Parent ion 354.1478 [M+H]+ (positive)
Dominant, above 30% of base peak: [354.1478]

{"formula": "C16H23N3O4S", "instrument": "Orbitrap ID-X", "collision_energy": "NCE 20%"}
